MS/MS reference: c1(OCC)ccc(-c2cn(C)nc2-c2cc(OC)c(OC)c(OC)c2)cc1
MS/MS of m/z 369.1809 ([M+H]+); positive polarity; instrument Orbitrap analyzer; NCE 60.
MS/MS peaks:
+++ (> 30 %): 133.0521,134.0598,146.0599,148.0756,237.1026,249.1027,251.0822,251.1184,264.0900,265.0978,279.0769,279.1136 [C17H15N2O2+],280.1216 [C17H16N2O2+],293.0925 [C17H13N2O3+],293.1296 [C18H17N2O2+],295.1449 [C18H19N2O2+],307.1082 [C18H15N2O3+],307.1453 [C19H19N2O2+],311.1401 [C18H19N2O3+],339.1350 [C19H19N2O4+]
